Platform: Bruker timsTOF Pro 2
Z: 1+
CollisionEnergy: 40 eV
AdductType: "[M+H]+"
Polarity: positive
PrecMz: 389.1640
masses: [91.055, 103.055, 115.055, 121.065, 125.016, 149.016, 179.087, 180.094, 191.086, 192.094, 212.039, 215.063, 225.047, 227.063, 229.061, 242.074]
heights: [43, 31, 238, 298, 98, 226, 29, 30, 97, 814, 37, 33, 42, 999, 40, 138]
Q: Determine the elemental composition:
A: C21H25ClN2O3
Q: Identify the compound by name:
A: N-[2-(4-chlorophenyl)-2-(morpholin-4-yl)ethyl]-2-methoxy-2-phenylacetamide
Q: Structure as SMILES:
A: c1cccc(C(OC)C(=O)NCC(c2ccc(Cl)cc2)N2CCOCC2)c1
